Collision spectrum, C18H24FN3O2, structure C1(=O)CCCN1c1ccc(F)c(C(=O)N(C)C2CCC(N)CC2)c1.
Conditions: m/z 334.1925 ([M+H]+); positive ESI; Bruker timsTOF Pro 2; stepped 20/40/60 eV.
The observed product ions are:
81.0698 3 C6H9+
123.0678 2 C7H9NO+
130.0660 2
150.0360 3 C8H5FNO+
178.0649 6
180.0800 6
206.0612 60 C11H9FNO2+
219.0959 2
223.0848 4 C14H11N2O+
237.1026 15 C15H13N2O+
246.1223 3 C13H16N3O2+
317.1665 100 C18H22FN2O2+
334.1952 17 C18H25FN3O2+
CCS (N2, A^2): 200.0
